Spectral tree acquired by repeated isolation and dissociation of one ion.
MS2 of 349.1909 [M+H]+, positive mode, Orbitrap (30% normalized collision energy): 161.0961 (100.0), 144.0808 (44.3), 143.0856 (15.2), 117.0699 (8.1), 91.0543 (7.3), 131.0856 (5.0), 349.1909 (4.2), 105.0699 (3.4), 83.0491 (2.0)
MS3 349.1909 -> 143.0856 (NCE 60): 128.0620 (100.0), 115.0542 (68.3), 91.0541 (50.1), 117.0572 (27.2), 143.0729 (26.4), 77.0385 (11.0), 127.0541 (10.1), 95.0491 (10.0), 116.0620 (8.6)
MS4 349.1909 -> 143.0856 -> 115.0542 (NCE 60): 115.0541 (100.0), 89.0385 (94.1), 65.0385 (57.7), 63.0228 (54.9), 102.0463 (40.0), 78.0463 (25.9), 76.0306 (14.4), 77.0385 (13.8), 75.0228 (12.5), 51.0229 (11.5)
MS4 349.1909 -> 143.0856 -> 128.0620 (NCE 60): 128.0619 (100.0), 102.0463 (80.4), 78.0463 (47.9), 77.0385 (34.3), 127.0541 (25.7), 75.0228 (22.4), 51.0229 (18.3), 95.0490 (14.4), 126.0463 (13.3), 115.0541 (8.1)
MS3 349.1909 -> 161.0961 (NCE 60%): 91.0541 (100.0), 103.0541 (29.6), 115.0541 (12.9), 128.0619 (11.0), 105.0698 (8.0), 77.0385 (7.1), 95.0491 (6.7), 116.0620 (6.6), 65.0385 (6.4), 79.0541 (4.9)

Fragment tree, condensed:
C22H25N2O2+ -(C11H14N2O2)-> C11H11+ -(C2H4)-> C9H7+
C22H25N2O2+ -(C11H14N2O2)-> C11H11+ -(CH3)-> C10H8+
C22H25N2O2+ -(C11H12N2O)-> C11H13O+
{"formula": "C22H24N2O2", "smiles": "O=C(NCCc1c[nH]c2ccccc12)C1(c2ccccc2)CCOCC1"}
